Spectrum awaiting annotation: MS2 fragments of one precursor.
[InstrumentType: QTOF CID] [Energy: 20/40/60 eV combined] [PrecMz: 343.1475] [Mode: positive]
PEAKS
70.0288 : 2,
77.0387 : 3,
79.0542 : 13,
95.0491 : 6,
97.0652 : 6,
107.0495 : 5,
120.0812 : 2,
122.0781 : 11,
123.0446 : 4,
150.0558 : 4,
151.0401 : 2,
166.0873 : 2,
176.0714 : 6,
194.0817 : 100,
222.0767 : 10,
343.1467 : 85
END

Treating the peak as [M+H]+ leaves a neutral of 343.1475 - 1.0073 = 342.1402 Da.
Elemental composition C16H20F2N2O4 (+3.2 ppm, RDBE 7), picked from 65 formulas within 10 ppm.
Peak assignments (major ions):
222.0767 C11H12NO4+, loss of C5H9F2N
123.0446 C7H7O2+, loss of C9H14F2N2O2
122.0781 C5H10F2N+, loss of C11H11NO4
107.0495 C7H7O+, loss of C9H14F2N2O3
97.0652 C6H9O+, loss of C10H12F2N2O3
95.0491 C6H7O+, loss of C10H14F2N2O3
79.0542 C6H7+, loss of C10H14F2N2O4
77.0387 C6H5+, loss of C10H16F2N2O4
Portions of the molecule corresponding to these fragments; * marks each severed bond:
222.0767 *C(=O)C(C)N1C(=O)C2C3CCC(O3)C2C1=O
122.0781 *N1CC(CC(F)F)C1
97.0652 *C1C2CCC(O2)C1*
95.0491 *C1C2CCC(O2)C1*
Identification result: 4-{1-[3-(2,2-difluoroethyl)azetidin-1-yl]-1-oxopropan-2-yl}-10-oxa-4-azatricyclo[5.2.1.0,2,6]decane-3,5-dione (C16H20F2N2O4) with SMILES CC(C(=O)N1CC(CC(F)F)C1)N1C(=O)C2C3CCC(O3)C2C1=O.
Mirror-image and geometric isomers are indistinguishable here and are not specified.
